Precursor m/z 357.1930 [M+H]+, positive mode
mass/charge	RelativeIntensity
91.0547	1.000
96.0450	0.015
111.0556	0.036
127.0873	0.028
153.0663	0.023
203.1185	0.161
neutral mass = 356.1848
candidate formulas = C19H24N4O3 (+2.5 ppm), C13H26F2N4O5 (-3.9 ppm), C19H24F4N2 (-5.2 ppm); 48 CHNOPSFCl formulas within 10 ppm
formula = C19H24N4O3
fragments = 203.1185 C12H15N2O+; 111.0556 C5H7N2O+; 91.0547 C7H7+
name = N'-(1-benzylpyrrolidin-3-yl)-N-methyl-N-[(5-methyl-1,2-oxazol-3-yl)methyl]ethanediamide
smiles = C(c1ccccc1)N1CCC(NC(=O)C(=O)N(C)Cc2cc(C)on2)C1
instrument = Bruker timsTOF Pro 2
collision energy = 40 eV
ccs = 182.8
